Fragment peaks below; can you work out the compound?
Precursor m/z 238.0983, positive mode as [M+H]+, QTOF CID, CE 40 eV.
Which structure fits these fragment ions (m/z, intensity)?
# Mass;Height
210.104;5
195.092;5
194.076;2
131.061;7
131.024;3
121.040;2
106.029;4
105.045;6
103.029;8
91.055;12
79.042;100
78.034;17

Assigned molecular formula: C14H11N3O. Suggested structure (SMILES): Cc1ccc(-c2noc(-c3cccnc3)n2)cc1. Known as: 3-[3-(4-methylphenyl)-1,2,4-oxadiazol-5-yl]pyridine.
